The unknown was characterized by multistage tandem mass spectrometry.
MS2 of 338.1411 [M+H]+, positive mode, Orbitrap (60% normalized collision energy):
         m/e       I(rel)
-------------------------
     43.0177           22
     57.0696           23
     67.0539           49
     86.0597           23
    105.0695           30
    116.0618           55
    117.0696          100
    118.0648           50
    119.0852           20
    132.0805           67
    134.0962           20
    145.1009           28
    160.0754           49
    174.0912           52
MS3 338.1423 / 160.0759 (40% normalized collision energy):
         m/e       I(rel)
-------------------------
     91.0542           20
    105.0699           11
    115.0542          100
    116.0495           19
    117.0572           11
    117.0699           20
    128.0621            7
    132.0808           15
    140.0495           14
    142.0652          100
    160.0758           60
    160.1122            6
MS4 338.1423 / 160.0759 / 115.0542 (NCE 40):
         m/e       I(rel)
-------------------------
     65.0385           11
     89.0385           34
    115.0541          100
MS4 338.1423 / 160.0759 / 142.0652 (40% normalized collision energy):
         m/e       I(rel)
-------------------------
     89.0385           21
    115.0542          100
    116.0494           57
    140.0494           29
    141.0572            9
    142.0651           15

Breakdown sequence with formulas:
C17H24NO4S+, minus C7H14O3S gives C10H10NO+, minus CH3NO gives C9H7+
C17H24NO4S+, minus C7H14O3S gives C10H10NO+, minus H2O gives C10H8N+
Formula: C17H23NO4S
Smiles: CC(C(=O)N1CCc2ccccc2C1)S(=O)(=O)C1CCOCC1
